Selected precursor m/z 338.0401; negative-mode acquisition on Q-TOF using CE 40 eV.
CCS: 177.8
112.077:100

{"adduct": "[M-H]-", "formula": "C15H18BrNO3", "fragments": "112.077 C6H10NO-", "groups": "carboxylic acid, amide, benzene ring, aryl bromide", "smiles": "CC1CC(C(=O)NC(CC(=O)O)c2ccc(Br)cc2)C1"}
